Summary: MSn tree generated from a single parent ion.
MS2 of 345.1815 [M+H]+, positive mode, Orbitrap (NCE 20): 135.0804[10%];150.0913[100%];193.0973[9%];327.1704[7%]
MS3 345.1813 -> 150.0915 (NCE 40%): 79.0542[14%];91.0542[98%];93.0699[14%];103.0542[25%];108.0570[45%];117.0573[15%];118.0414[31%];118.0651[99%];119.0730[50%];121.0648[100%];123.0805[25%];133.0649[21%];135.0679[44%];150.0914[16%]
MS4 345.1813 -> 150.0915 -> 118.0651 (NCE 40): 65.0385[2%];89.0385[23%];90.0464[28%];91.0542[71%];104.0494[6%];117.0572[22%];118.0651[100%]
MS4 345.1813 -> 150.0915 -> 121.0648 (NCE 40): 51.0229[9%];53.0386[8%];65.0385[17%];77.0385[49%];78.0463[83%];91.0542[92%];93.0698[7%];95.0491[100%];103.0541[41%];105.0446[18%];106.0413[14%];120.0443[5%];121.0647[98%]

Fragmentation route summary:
C19H25N2O4+ -(C10H13NO3)-> C9H12NO+ -(CH4O)-> C8H8N+
C19H25N2O4+ -(C10H13NO3)-> C9H12NO+ -(CH3N)-> C8H9O+
FORMULA	C19H24N2O4
SMILES	COc1cccc(C(O)CNC(=O)NC(C)c2cccc(OC)c2)c1
